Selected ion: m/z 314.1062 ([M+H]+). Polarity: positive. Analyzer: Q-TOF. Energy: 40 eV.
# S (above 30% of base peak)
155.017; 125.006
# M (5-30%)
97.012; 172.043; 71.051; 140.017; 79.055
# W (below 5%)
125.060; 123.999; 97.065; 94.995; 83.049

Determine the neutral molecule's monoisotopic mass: 313.0984
What's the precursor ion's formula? C14H20NO5S+
Assign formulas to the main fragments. 172.043 C7H10NO2S+; 155.017 C7H7O2S+; 125.006 C6H5OS+
From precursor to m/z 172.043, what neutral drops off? C7H10O3
Which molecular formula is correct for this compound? C14H19NO5S
Double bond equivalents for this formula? 6
Functional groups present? carboxylic acid, amide, methoxy, thiophene
In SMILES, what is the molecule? COCc1csc(C(=O)NC2(CC(=O)O)CCOCC2)c1
